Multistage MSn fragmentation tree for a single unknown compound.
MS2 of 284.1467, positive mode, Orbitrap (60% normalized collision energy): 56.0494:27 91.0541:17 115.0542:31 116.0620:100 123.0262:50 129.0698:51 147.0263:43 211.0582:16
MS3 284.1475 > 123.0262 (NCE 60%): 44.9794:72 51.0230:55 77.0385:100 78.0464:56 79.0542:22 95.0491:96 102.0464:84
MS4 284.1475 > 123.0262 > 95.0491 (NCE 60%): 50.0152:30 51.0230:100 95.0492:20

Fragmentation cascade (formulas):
C18H22NS+ -(C11H15N)-> C7H7S+
Q: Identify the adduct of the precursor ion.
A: [M+H]+
Q: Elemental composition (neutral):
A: C18H21NS
Q: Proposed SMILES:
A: Cc1ccc(Sc2ccccc2C2CCNCC2)cc1
Q: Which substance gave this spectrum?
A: Tedatioxetine
